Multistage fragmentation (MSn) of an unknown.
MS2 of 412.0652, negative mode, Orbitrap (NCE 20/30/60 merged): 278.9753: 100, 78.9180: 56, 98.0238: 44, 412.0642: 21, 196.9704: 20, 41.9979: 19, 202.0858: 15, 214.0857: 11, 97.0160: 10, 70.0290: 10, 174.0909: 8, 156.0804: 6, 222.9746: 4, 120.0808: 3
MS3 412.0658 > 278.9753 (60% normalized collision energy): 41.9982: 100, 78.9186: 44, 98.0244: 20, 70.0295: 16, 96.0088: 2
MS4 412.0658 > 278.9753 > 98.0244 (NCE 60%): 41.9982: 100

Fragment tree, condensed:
C20H19BrN3O2- -(C9H11N)-> C11H8BrN2O2- -(C7H4BrN)-> C4H4NO2-
{"adduct": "[M-H]-", "formula": "C20H20BrN3O2", "smiles": "Cc1ccc(N2CC(C(=O)NN=Cc3ccc(Br)cc3)CC2=O)c(C)c1"}
